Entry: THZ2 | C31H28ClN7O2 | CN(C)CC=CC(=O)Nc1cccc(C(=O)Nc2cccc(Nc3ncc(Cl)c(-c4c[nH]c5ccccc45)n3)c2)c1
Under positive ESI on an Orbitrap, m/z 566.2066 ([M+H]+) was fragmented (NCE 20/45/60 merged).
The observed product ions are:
# strong
112.076 [C6H10NO+] / 186.055 [C11H8NO2+] / 158.060 [C10H8NO+] / 82.065 [C5H8N+] / 84.081 [C5H10N+]
# medium
130.065 [C9H8N+] / 94.065 [C6H8N+] / 176.071 [C10H10NO2+] / 160.076 [C10H10NO+] / 132.081 [C9H10N+] / 231.113 [C13H15N2O2+] / 120.044 [C7H6NO+]
